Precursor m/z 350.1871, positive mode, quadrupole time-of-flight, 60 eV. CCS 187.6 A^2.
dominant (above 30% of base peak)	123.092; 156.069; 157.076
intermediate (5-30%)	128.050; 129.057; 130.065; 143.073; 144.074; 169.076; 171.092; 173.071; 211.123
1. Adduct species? [M+H]+
2. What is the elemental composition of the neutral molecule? C21H23N3O2
3. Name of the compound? ethyl 4-[4-(1H-pyrrol-1-yl)piperidin-1-yl]quinoline-3-carboxylate
4. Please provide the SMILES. CCOC(=O)c1cnc2ccccc2c1N1CCC(n2cccc2)CC1
